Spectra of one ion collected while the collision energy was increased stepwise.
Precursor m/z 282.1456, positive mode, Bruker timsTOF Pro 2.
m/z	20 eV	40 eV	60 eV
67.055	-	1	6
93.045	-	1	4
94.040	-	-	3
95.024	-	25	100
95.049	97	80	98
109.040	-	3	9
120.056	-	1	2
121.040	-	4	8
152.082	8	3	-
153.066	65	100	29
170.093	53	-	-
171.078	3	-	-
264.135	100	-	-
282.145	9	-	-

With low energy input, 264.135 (C13H18N3O3+) is the prominent product ion; with high energy input, 95.024 (C4H3N2O+) is.
- Note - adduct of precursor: [M+H]+
- Assign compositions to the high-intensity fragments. 264.135 C13H18N3O3+, 170.093 C7H12N3O2+, 153.066 C7H9N2O2+, 95.049 C6H7O+, 95.024 C4H3N2O+
- Write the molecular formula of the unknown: C13H19N3O4
- SMILES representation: COCCn1ccc(C(=O)NC2CCCC2C(=O)O)n1
